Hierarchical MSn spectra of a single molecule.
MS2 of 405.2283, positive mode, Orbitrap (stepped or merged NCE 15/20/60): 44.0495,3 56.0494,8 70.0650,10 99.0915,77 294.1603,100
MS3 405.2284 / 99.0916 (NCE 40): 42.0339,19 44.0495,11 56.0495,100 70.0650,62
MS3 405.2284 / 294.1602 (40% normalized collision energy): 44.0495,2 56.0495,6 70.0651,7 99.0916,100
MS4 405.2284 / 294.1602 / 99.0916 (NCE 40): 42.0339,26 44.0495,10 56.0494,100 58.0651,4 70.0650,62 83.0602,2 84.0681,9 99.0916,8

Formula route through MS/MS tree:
C24H29N4O2+, minus C19H18N2O2 gives C5H11N2+
C24H29N4O2+, minus C6H9NO gives C18H20N3O+, minus C13H9NO gives C5H11N2+
- What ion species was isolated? [M+H]+
- Composition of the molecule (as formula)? C24H28N4O2
- Candidate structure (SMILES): n1c(CN2CCN(C(=O)NC3CCCC3)CC2)oc2ccc(-c3ccccc3)cc12
